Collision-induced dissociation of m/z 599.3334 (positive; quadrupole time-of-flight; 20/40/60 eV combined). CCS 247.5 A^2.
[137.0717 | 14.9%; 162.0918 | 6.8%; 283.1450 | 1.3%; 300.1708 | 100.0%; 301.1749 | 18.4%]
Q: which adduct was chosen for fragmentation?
[2M+H]+
What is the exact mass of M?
299.1634
Anyone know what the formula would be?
C17H21N3O2
Which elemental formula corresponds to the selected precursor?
C34H43N6O4+
Identify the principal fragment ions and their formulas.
300.1708 C17H22N3O2+, 162.0918 C10H12NO+, 137.0717 C7H9N2O+
What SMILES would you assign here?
CCc1nn(C)cc1C(=O)N1CC(C)Oc2cc(C)ccc21
